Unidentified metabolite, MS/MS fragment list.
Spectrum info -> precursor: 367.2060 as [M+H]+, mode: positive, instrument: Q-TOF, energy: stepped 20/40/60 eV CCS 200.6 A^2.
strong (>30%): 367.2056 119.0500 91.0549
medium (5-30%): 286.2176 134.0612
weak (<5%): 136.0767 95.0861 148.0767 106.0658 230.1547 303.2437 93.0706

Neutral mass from [M+H]+: 367.2060 - 1.0073 = 366.1987 Da.
Formula: C19H30N2O3S, +2.8 ppm, RDBE 6 (one of 48 candidates at 10 ppm).
Fragments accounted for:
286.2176 C19H28NO+, loss of H3NO2S
136.0767 C8H10NO+, loss of C11H21NO2S
134.0612 C8H8NO+, loss of C11H23NO2S
119.0500 C8H7O+, loss of C11H24N2O2S
91.0549 C7H7+, loss of C12H24N2O3S; benzyl/tropylium
Fragment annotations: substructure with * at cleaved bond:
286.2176 *Cc1cccc(C(=O)NCC2CCC(C(C)(C)C)CC2)c1
119.0500 *Cc1cccc(C(*)=O)c1
91.0549 *Cc1cccc(*)c1
In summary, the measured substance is C(NC(=O)c1cccc(CS(N)(=O)=O)c1)C1CCC(C(C)(C)C)CC1, of composition C19H30N2O3S.
